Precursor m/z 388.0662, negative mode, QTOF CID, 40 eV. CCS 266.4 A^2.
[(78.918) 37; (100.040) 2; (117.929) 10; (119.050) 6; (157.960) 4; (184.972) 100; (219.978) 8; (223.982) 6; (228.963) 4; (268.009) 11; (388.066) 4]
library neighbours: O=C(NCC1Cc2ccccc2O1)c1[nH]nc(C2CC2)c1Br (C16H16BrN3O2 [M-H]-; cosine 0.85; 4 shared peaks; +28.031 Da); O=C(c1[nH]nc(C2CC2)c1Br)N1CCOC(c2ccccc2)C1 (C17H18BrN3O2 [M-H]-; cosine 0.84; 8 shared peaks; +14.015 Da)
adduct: [M-H]-
formula: C18H20BrN3O2
fragments: 268.009 C10H11BrN3O-, 223.982 C8H7BrN3-, 184.972 C6H6BrN2-, 119.050 C8H7O-, 78.918 Br-
rdbe: 10
name: 4-(4-bromo-3-cyclopropyl-1H-pyrazole-5-carbonyl)-2-methyl-6-phenylmorpholine
smiles: c1(C2CC2)n[nH]c(C(=O)N2CC(C)OC(c3ccccc3)C2)c1Br
